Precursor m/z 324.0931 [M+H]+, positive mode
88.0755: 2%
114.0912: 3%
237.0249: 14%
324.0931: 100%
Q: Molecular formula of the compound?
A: C15H18ClN3OS
Q: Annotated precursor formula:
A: C15H19ClN3OS+
Q: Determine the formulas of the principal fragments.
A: 237.0249 C11H10ClN2S+, 114.0912 C6H12NO+
Q: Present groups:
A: alcohol; tertiary amine; benzene ring; piperazine; thiazole; aryl chloride
Q: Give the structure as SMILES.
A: OCCN1CCN(c2nc(-c3ccc(Cl)cc3)cs2)CC1
Q: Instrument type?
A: Orbitrap ID-X
Q: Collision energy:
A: 20% (normalized)
